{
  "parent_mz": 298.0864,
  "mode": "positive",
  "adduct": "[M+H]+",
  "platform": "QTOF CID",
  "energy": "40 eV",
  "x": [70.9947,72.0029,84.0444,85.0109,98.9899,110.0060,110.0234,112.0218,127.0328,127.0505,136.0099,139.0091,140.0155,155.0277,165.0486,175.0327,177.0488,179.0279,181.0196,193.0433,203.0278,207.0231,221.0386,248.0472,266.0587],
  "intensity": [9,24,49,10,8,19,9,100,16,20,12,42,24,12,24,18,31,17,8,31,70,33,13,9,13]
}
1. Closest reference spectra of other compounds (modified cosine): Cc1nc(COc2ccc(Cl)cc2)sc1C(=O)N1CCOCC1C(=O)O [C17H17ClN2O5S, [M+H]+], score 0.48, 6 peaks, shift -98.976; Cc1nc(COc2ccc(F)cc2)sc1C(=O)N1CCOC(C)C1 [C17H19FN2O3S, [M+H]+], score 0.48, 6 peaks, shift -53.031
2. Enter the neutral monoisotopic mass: 297.0783
3. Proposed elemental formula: C12H15N3O4S
4. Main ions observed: 207.0231 C9H7N2O2S+; 203.0278 C10H7N2OS+; 139.0091 C6H5NOS+; 112.0218 C5H6NS+; 84.0444 C4H6NO+
5. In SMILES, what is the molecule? COCc1nc(C)c(C(=O)NC2CCC(=O)NC2=O)s1
